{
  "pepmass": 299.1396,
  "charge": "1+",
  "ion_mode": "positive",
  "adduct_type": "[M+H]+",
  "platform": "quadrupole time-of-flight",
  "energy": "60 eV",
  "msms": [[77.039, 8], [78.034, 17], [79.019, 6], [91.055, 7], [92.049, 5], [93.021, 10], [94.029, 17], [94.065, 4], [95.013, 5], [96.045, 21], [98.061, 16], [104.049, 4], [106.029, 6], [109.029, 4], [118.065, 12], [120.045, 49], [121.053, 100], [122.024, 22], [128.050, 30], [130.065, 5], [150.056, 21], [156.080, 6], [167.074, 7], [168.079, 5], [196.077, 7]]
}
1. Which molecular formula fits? C17H18N2O3
2. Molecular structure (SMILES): COCCn1cc(C(=O)N2CCc3ccccc32)ccc1=O
